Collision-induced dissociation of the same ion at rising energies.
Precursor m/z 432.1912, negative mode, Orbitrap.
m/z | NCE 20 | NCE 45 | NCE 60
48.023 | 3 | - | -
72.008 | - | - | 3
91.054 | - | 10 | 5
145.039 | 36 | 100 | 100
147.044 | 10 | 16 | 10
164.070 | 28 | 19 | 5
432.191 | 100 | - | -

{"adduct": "[M-H]-", "fragments": "164.070 C9H10NO2-", "formula": "C25H27N3O4", "smiles": "O=C(NC(Cc1ccccc1)C(=O)O)C1CCC(Cn2cnc3ccccc3c2=O)CC1"}
